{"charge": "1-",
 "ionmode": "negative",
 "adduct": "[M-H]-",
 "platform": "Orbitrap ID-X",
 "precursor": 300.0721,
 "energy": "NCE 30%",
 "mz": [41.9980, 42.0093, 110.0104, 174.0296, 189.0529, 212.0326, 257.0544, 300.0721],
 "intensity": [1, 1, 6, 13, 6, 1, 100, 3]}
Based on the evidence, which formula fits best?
C11H10F3N5O2
Write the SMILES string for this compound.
COC(C(=O)Nc1nn[nH]n1)c1ccccc1C(F)(F)F
